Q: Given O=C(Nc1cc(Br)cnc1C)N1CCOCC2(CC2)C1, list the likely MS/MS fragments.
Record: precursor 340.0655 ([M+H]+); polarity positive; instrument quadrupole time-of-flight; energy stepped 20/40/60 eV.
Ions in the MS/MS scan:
+++ 30-100%: 212.966 [C7H6BrN2O+]	340.066 [C14H19BrN3O2+] | ++ 5-30%: 134.048 [C7H6N2O+]	128.108 [C7H14NO+] | + 0-5%: 184.972 [C6H6BrN2+]	105.045 [C6H5N2+]
